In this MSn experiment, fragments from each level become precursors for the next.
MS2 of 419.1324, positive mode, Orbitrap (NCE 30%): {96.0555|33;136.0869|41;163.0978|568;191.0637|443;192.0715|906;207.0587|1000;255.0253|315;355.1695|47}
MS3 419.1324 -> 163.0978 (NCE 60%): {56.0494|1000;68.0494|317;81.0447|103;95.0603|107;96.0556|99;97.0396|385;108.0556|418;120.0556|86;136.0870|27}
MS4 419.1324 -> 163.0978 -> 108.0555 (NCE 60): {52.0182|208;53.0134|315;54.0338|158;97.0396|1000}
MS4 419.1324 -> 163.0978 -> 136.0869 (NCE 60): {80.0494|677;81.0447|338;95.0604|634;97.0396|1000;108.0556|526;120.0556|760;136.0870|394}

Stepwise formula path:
C18H23N6O2S2+ -(C10H12N2O2S2)-> C8H11N4+ -(C3H5N)-> C5H6N3+
C18H23N6O2S2+ -(C10H12N2O2S2)-> C8H11N4+ -(CHN)-> C7H10N3+
{"adduct": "[M+H]+", "formula": "C18H22N6O2S2", "class": "Diazinanes / Piperazines", "smiles": "Cc1csc(-c2cc(S(=O)(=O)N3CCN(c4ncccn4)CC3)c(C)n2C)n1"}
